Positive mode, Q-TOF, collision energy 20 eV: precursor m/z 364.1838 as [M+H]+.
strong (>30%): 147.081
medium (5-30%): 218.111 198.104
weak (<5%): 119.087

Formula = C19H23F2N3O2
Smiles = Cc1cccc2c1OCCC2NC(=O)c1cnn(CC(C)C)c1C(F)F
